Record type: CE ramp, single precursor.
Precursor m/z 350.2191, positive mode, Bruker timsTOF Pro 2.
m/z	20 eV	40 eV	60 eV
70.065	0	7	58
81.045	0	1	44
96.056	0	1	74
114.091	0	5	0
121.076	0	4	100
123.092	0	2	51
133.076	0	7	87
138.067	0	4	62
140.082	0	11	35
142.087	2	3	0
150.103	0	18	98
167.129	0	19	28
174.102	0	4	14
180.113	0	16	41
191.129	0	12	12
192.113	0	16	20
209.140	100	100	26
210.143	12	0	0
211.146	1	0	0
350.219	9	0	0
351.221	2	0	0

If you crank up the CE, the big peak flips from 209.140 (C10H17N4O+) to 121.076 (C7H9N2+).
{"adduct": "[M+H]+", "fragments": "209.140 C10H17N4O+, 192.113 C10H14N3O+, 191.129 C10H15N4+, 180.113 C9H14N3O+, 174.102 C10H12N3+, 167.129 C8H15N4+, 150.103 C8H12N3+, 140.082 C6H10N3O+", "formula": "C17H27N5O3", "smiles": "C1CC(c2n[nH]cc2NC(C)=O)CN(C(=O)CNC(=O)C(C)(C)C)C1"}
